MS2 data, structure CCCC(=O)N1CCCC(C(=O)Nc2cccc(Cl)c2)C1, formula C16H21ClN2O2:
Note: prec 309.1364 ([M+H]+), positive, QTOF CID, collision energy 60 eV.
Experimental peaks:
67.055 3
69.070 5
82.065 2
84.081 100
94.065 2
111.000 4
112.076 34
126.011 6
154.006 4
